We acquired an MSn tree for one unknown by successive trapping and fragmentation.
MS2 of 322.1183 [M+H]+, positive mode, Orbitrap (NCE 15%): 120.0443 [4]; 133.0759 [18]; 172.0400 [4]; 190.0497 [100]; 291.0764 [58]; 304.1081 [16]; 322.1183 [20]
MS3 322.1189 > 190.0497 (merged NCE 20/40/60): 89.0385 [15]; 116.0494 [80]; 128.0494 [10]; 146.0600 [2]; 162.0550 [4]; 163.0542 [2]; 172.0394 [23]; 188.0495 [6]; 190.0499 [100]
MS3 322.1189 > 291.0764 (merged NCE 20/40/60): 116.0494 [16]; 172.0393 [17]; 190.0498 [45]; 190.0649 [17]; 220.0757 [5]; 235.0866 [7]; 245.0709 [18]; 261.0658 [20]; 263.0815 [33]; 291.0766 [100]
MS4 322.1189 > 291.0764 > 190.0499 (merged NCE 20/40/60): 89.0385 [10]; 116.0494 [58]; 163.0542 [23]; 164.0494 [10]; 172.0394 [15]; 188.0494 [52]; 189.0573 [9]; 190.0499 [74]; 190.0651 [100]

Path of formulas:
C18H16N3O3+ -(CH5N)-> C17H11N2O3+
Formula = C18H15N3O3
Smiles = CNC(=O)c1cccc(NC(=O)c2cc3ccccc3[nH]c2=O)c1
